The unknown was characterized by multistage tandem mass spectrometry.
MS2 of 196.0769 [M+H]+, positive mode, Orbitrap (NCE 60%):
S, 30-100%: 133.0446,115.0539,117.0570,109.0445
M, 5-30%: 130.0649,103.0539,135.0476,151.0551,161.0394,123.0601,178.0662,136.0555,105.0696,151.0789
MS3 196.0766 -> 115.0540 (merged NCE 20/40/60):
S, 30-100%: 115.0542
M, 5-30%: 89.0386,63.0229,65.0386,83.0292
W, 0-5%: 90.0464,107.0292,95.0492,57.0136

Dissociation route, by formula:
C10H11FNO2+ -(CH4FNO2)-> C9H7+
formula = C10H10FNO2
smiles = O=C(O)c1cc(F)cc2c1CNCC2
